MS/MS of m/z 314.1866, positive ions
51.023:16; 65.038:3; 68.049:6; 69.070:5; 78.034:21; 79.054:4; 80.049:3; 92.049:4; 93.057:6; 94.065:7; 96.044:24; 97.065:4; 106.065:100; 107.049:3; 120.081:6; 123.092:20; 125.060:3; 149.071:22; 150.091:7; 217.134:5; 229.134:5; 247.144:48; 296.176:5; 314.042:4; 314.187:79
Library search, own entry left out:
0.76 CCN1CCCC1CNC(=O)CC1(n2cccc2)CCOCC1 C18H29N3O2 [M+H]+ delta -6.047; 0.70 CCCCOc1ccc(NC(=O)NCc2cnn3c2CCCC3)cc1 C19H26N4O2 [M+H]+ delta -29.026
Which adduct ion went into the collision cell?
[M+H]+
What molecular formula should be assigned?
C18H23N3O2
Deduce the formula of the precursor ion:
C18H24N3O2+
Common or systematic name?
EiM08-39196
Predicted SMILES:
O=C(CC1(n2cccc2)CCOCC1)NCCc1ccccn1
Which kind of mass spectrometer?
Orbitrap ID-X, MSn scans merged into one pseudo-MS2
Collision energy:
NCE 20/30/40/60 merged
